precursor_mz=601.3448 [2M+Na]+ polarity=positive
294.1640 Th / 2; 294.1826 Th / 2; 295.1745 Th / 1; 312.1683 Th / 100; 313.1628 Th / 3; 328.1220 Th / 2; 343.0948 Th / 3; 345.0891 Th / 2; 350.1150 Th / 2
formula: C16H23N3O2
precursor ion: C32H46N6NaO4+
fragments: 312.1683 C16H23N3NaO2+
instrument: Bruker timsTOF Pro 2
collision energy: 20 eV
ccs: 241.4
